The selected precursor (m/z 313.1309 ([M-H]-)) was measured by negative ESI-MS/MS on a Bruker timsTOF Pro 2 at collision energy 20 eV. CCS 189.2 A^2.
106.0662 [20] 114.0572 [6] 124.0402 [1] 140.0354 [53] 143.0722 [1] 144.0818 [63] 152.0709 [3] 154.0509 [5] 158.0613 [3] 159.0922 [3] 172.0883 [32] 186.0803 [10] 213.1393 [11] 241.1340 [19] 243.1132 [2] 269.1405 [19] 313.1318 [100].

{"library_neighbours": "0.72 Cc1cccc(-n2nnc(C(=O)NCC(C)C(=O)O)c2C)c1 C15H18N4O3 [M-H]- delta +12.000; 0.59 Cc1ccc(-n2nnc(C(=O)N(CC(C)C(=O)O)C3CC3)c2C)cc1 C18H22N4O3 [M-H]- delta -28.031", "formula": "C16H18N4O3", "neutral_losses": "CO2 (carbon dioxide) to 269.1405", "smiles": "Cc1ccc(-n2nnc(C(=O)NC(C(=O)O)C3CC3)c2C)cc1", "name": "2-cyclopropyl-2-{[5-methyl-1-(4-methylphenyl)-1H-1,2,3-triazol-4-yl]formamido}acetic acid"}
